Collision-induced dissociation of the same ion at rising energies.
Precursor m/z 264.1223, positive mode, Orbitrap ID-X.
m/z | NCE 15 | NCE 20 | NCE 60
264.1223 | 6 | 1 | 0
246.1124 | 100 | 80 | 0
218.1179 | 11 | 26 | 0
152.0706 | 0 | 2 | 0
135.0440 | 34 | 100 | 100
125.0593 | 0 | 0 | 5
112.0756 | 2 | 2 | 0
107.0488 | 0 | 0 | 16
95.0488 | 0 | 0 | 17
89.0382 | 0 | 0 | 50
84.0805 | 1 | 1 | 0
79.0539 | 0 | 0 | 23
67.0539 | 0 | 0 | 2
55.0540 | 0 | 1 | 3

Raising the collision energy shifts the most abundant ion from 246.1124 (C14H16NO3+) to 135.0440 (C8H7O2+).
{"adduct": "[M+H]+", "fragments": "246.1124 C14H16NO3+; 218.1179 C13H16NO2+; 135.0440 C8H7O2+; 107.0488 C7H7O+; 95.0488 C6H7O+; 89.0382 C7H5+; 79.0539 C6H7+", "formula": "C14H17NO4", "smiles": "O=C(NCC1(C(=O)O)CCC1)c1ccc(CO)cc1"}
